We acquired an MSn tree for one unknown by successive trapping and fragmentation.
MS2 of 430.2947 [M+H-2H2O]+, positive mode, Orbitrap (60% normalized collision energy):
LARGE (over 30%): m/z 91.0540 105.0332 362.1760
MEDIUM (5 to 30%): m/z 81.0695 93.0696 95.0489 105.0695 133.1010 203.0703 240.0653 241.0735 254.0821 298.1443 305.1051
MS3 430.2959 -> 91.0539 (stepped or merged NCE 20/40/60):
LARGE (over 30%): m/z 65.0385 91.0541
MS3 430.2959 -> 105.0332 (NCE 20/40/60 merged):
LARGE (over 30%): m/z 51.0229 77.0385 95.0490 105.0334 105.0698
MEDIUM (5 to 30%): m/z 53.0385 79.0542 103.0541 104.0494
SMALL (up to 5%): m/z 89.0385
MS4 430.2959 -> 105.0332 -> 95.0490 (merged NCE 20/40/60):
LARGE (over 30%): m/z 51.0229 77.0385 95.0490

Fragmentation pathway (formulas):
C26H40NO4+ -(C19H33NO4)-> C7H7+
What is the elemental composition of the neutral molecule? C26H43NO6. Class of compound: Steroids and steroid derivatives / Bile acids, alcohols and derivatives. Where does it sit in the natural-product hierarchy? Terpenoids > Steroids. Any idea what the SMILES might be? CC(CCC(=O)NCC(=O)O)C1CCC2C3C(O)CC4CC(O)CCC4(C)C3CC(O)C12C. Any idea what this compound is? Glycocholic acid.
